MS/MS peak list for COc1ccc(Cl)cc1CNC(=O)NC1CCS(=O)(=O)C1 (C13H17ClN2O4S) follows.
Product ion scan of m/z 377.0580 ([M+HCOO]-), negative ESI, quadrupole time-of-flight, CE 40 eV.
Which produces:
**high (> 30 %)** 78.986 [CH3O2S-]
**mid (5–30 %)** 213.042	181.016 [C8H6ClN2O-]	117.001 [C4H5O2S-]	63.963 [O2S-]
**low (≤ 5 %)** 239.060	213.056	196.014
